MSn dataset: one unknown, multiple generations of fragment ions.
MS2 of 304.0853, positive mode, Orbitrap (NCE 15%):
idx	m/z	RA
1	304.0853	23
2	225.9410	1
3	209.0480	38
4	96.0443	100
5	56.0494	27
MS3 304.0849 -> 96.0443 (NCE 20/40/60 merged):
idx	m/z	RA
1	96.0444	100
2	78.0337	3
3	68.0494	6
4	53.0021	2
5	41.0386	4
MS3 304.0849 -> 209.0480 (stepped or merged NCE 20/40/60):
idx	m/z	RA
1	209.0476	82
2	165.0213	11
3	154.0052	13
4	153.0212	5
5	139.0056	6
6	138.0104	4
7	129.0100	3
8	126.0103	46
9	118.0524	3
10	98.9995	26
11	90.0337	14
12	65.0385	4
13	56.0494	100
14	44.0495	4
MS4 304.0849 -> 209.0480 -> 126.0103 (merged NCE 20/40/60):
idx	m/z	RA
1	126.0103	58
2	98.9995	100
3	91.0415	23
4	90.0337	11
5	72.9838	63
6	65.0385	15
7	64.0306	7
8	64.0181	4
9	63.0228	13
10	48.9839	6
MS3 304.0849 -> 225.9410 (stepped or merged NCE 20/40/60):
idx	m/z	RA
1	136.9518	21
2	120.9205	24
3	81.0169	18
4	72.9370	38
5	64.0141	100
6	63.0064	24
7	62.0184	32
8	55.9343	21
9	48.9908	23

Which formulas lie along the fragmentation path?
C15H15ClN3O2+ -(C10H9ClN2O)-> C5H6NO+
C15H15ClN3O2+ -(C5H5NO)-> C10H10ClN2O+ -(C4H5NO)-> C6H5ClN+
{"adduct": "[M+H]+", "formula": "C15H14ClN3O2", "smiles": "O=C(Nc1ccccc1Cl)N1CC(Oc2ccncc2)C1"}
